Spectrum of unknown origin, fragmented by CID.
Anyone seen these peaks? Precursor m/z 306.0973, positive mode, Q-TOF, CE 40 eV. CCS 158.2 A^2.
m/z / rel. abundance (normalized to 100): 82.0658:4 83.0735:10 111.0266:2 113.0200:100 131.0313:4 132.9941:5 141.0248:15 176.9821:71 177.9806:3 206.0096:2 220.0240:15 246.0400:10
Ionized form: [M+H]+. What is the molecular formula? C13H17F2NO3S. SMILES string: CC(O)C1CCCN(S(=O)(=O)c2cc(F)cc(F)c2)C1.
